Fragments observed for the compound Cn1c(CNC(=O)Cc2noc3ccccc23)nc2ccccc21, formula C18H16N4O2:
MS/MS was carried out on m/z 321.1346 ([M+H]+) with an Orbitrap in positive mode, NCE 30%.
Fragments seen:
145.0759 100
160.0392 18
162.1025 52
188.0819 21
321.1345 12
